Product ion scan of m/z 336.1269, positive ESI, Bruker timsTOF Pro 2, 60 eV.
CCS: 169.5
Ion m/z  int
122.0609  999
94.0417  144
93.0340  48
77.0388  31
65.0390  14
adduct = [M+H]+
candidate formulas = C17H21NO4S (+1.5 ppm), C13H21NO9 (-6.0 ppm), C7H20ClF2N9S (-6.8 ppm); 59 CHNOPSFCl formulas within 10 ppm
formula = C17H21NO4S
diagnostic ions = 77.0388 = phenyl
name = N-(3-hydroxyphenyl)-2-methoxy-N-(2-methylpropyl)benzene-1-sulfonamide
smiles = COc1ccccc1S(=O)(=O)N(CC(C)C)c1cccc(O)c1
